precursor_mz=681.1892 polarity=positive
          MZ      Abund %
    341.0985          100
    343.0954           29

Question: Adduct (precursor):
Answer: [2M+H]+
Question: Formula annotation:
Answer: C15H15ClF2N4O
Question: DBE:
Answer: 9
Question: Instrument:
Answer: Bruker timsTOF Pro 2
Question: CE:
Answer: 20 eV
Question: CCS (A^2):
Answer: 251.3
